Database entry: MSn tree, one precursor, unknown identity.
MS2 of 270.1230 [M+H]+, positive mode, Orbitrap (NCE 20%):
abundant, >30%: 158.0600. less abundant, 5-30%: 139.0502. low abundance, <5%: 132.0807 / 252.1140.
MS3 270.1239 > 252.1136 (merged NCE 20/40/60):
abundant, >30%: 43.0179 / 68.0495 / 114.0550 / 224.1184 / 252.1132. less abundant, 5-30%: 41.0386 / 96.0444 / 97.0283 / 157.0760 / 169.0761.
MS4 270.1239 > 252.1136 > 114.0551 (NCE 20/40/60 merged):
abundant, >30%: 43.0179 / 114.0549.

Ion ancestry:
C15H16N3O2+ -(H2O)-> C15H14N3O+
Q: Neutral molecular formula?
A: C15H15N3O2
Q: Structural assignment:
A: Cc1ccc2[nH]c(C(=O)NCc3cc(C)on3)cc2c1
